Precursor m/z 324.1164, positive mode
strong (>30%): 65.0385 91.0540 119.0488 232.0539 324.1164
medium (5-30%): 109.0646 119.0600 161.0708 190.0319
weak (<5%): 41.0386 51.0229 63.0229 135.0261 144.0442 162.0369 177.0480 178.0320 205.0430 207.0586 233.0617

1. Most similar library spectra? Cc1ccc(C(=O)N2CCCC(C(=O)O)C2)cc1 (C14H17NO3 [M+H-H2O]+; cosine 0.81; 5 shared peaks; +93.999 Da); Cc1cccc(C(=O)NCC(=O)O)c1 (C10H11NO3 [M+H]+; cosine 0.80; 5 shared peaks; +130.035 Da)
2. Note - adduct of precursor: [M+H]+
3. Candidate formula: C18H17N3OS
4. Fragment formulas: 232.0539 C11H10N3OS+; 205.0430 C10H9N2OS+; 119.0488 C8H7O+; 91.0540 C7H7+
5. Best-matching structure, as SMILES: c1ccccc1CNc1nc(N)c(C(=O)c2ccc(C)cc2)s1
6. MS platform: Orbitrap ID-X, MSn scans merged into one pseudo-MS2
7. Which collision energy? NCE 20/40/45/60 merged
